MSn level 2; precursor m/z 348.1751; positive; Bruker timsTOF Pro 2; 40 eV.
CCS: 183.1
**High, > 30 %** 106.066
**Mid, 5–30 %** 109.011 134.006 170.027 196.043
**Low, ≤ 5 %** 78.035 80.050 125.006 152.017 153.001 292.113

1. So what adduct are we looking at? [M+H]+
2. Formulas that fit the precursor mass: C14H28ClF2NO4 (+1.0 ppm), C9H27FN7O2PS (+2.8 ppm), C18H25N3O2S (+3.1 ppm), C13H26ClN7S (+5.6 ppm); 48 CHNOPSFCl formulas within 10 ppm
3. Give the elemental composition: C18H25N3O2S
4. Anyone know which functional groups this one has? secondary amine, sulfonamide, benzene ring, pyridine
5. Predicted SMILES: CC(NCc1ccccc1S(=O)(=O)NC(C)(C)C)c1ccccn1
